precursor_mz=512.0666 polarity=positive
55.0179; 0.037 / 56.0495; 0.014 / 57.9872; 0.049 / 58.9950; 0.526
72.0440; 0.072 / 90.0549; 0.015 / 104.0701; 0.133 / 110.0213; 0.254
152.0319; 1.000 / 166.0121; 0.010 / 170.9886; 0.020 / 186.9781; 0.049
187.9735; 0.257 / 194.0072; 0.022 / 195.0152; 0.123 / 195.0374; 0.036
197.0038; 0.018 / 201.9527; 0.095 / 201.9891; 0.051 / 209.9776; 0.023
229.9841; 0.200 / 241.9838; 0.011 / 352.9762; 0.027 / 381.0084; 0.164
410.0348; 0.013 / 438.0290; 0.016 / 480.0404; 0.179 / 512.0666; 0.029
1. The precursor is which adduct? [M+H]+
2. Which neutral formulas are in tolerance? C19H18ClF4N3O5S (+0.3 ppm), C18H23Cl2N3O8S (+2.0 ppm), C15H20F3NO13S (-2.8 ppm), C15H27Cl2N3O8S2 (-4.6 ppm); 277 CHNOPSFCl formulas within 5 ppm
3. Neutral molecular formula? C19H18ClF4N3O5S
4. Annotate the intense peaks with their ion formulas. 480.0404 C18H15ClF4N3O4S+; 186.9781 C8H5ClFS+; 104.0701 C4H10NO2+; 72.0440 C3H6NO+; 58.9950 C2H3S+
5. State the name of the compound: Tiafenacil
6. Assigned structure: COC(=O)CCNC(=O)C(C)Sc1cc(-n2c(=O)cc(C(F)(F)F)n(C)c2=O)c(F)cc1Cl
7. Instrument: Orbitrap ID-X
8. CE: stepped or merged NCE 15/20/60
